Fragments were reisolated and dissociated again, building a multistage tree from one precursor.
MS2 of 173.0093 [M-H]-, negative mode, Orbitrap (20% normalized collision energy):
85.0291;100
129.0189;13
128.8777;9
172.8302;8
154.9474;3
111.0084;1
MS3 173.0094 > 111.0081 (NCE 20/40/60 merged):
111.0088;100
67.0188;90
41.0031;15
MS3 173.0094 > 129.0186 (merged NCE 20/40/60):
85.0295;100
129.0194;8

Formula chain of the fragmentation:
C6H5O6- -(CH2O3)-> C5H3O3-
C6H5O6- -(CO2)-> C5H5O4-
{"formula": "C6H6O6", "class": "Organic acids and derivatives > Carboxylic acids and derivatives > Tricarboxylic acids and derivatives", "smiles": "C(=CC(=O)O)(CC(=O)O)C(=O)O", "reported_from": "Oryza sativa, Homo sapiens and others"}
